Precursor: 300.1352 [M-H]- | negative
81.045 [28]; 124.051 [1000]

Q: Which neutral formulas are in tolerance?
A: C16H19N3O3 (-0.5 ppm), C9H25ClN5O2P (-3.2 ppm), C13H26ClF2NS (-5.9 ppm), C12H23N5S2 (+9.9 ppm); 31 CHNOPSFCl formulas within 10 ppm
Q: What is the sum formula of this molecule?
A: C16H19N3O3
Q: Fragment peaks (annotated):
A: 124.051 C5H6N3O-
Q: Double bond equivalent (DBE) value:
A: 9
Q: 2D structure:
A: CCC(CNC(=O)c1cnn(C)c1)(C(=O)O)c1ccccc1
Q: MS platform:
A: Bruker timsTOF Pro 2
Q: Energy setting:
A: 20/40/60 eV combined
Q: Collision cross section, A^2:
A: 245.3
